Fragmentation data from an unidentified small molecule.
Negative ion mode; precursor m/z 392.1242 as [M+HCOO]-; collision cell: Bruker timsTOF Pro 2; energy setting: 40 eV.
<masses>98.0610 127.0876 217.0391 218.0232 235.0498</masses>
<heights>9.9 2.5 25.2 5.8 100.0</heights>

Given [M+HCOO]-, one obtains M = 392.1242 - 44.9982 = 347.1260 Da.
formula_candidates=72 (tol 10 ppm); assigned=C15H17F4N3O2; error=+0.9 ppm; rdbe=7
Fragment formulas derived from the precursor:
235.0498 C9H7F4N2O-, loss of C7H11NO3
218.0232 C9H4F4NO-, loss of C7H14N2O3
217.0391 C9H5F4N2-, loss of C7H13NO4
98.0610 C5H8NO-, loss of C11H10F4N2O3
Possible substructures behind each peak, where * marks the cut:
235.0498 *N(*)C(=O)CNc1ccc(F)c(C(F)(F)F)c1
218.0232 *C(=O)CNc1ccc(F)c(C(F)(F)F)c1
It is 1-(2-{[4-fluoro-3-(trifluoromethyl)phenyl]amino}acetyl)piperidine-3-carboxamide, C15H17F4N3O2; SMILES string NC(=O)C1CCCN(C(=O)CNc2ccc(F)c(C(F)(F)F)c2)C1.
